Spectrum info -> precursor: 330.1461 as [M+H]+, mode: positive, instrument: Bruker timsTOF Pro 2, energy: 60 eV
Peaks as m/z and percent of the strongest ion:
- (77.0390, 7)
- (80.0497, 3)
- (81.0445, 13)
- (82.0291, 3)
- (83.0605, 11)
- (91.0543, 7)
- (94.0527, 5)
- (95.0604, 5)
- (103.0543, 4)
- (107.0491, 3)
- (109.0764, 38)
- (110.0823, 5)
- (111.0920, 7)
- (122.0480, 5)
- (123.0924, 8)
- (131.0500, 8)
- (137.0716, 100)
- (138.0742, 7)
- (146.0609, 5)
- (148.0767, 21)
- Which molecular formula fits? C17H19N3O4
- Any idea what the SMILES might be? CCc1cc(C(=O)N2CCOc3ccccc3C2C(=O)O)n(C)n1
